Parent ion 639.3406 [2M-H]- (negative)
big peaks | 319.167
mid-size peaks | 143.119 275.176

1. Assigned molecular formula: C17H24N2O4
2. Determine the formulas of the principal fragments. 319.167 C17H23N2O4-; 275.176 C16H23N2O2-; 143.119 C7H15N2O-
3. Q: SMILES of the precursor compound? CC(NC(=O)CCc1ccc(C(=O)O)cc1)C(=O)NC(C)(C)C
4. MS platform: Bruker timsTOF Pro 2
5. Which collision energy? 40 eV
6. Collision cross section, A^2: 249.6
